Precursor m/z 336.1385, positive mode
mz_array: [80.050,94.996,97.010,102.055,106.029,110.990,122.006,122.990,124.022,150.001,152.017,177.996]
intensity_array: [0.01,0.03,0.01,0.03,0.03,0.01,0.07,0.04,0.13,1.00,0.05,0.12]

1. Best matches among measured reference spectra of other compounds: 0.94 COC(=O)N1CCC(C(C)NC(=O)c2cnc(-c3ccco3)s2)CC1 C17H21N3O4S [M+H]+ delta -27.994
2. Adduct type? [M+H]+
3. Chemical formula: C16H21N3O3S
4. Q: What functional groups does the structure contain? amide; furan; thiazole
5. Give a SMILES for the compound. CCN(CC(=O)NC(C)(C)C)C(=O)c1cnc(-c2ccco2)s1
6. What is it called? N-tert-butyl-2-{N-ethyl-1-[2-(furan-2-yl)-1,3-thiazol-5-yl]formamido}acetamide
7. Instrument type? Bruker timsTOF Pro 2
8. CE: 60 eV
9. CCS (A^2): 182.1
